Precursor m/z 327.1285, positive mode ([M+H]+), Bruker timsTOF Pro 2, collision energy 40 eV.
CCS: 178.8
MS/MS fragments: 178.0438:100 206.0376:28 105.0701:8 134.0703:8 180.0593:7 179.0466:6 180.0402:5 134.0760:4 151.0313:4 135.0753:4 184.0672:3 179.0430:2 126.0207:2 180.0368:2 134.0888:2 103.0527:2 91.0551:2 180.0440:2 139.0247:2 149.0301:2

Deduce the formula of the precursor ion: C17H19N4OS+. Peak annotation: 206.0376 C9H8N3OS+; 180.0593 C8H10N3S+; 178.0438 C8H8N3S+; 151.0313 C7H7N2S+; 134.0703 C7H8N3+; 105.0701 C8H9+. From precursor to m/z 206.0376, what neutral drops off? C8H11N. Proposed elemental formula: C17H18N4OS. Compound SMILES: Cc1cccc(CNC(=O)CSc2nnc(C)c(C)c2C#N)c1.
